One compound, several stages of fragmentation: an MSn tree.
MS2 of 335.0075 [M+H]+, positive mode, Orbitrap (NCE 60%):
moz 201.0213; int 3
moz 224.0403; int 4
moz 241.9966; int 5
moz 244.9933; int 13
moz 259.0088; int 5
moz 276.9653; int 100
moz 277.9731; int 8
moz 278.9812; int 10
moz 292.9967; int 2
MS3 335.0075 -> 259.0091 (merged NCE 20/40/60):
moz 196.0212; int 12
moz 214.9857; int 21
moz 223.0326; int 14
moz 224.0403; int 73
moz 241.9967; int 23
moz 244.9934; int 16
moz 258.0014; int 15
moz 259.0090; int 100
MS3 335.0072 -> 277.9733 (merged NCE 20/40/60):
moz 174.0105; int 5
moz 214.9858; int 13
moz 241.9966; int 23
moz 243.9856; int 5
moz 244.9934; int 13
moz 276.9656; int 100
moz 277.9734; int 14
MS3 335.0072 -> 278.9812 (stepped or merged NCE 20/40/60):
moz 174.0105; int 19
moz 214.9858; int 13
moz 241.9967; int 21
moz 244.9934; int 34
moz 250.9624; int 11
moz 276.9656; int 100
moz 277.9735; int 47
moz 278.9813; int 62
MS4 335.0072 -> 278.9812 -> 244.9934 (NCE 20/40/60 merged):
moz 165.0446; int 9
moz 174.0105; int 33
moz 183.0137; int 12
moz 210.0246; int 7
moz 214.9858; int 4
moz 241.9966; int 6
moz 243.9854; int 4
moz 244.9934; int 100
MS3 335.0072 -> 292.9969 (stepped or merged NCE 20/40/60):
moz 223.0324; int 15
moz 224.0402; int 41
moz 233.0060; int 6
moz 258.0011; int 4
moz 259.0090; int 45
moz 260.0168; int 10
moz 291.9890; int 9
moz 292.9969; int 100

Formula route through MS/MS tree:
C15H12ClN2OS2+ -(C3H4O)-> C12H8ClN2S2+ -(H2S)-> C12H6ClN2S+
C15H12ClN2OS2+ -(C2H2O)-> C13H10ClN2S2+
formula: C15H11ClN2OS2
smiles: c12ncnc(SCC(C)=O)c1c(-c1ccc(Cl)cc1)cs2
